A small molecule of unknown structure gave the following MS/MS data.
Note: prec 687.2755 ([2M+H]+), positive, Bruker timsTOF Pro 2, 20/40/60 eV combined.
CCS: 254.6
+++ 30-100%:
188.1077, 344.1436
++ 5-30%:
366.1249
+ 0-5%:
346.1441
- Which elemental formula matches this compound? C18H21N3O2S
- Report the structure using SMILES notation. c1ccc(CNC(=O)c2cnc(CC)s2)cc1N1CCCCC1=O
- Annotated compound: 2-ethyl-N-{[3-(2-oxopiperidin-1-yl)phenyl]methyl}-1,3-thiazole-5-carboxamide
